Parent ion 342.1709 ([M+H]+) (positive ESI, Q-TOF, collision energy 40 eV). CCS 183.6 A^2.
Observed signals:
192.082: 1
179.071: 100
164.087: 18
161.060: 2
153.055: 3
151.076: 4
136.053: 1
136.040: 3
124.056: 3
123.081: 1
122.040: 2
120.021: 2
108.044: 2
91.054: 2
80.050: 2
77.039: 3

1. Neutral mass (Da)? 341.1627
2. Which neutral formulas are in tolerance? C20H23NO4 (+2.7 ppm), C12H27N3O6S (+4.6 ppm), C17H27NO4S (-7.2 ppm), C13H20FN7O3 (+7.2 ppm); 41 CHNOPSFCl formulas within 10 ppm
3. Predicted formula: C20H23NO4
4. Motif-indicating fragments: 77.039 = phenyl
5. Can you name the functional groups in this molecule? alcohol, methoxy, tertiary amine, benzene ring
6. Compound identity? {2-[(8-methoxy-2,3-dihydro-1,4-benzodioxin-6-yl)methyl]-1,2,3,4-tetrahydroisoquinolin-1-yl}methanol
7. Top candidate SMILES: c1c(CN2CCc3ccccc3C2CO)cc2c(c1OC)OCCO2
